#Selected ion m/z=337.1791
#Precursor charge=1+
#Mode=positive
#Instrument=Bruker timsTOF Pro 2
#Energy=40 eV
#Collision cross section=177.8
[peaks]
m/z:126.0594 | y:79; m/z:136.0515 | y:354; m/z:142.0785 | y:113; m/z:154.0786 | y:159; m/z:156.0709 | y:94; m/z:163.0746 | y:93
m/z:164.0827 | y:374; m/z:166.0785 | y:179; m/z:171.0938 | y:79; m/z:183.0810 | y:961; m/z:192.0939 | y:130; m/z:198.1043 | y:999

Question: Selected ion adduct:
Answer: [M+H]+
Question: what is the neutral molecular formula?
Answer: C15H21FN6O2
Question: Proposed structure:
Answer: n1cnc(N2CC(OC)CC2c2n[nH]c(=O)n2CC)c(F)c1CC
